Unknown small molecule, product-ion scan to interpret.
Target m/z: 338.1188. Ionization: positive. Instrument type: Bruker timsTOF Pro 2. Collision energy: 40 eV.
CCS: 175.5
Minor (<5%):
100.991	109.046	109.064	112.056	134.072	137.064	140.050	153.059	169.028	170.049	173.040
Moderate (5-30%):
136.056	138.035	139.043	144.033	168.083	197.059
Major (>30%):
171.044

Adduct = [M+H]+
Neutral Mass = 337.1106
Precursor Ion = C15H18ClFN5O+
Fragments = 197.059 C8H10ClN4+, 171.044 C6H8ClN4+, 138.035 C7H5FNO+
Diagnostic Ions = 109.046 = fluorobenzyl
Formula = C15H17ClFN5O
Rdbe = 9
Groups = methoxy, aniline nitrogen, benzene ring, piperazine, pyrimidine, aryl fluoride, aryl chloride
Smiles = COc1cc(F)ccc1N1CCN(c2ncnc(N)c2Cl)CC1
Name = 5-chloro-6-[4-(4-fluoro-2-methoxyphenyl)piperazin-1-yl]pyrimidin-4-amine
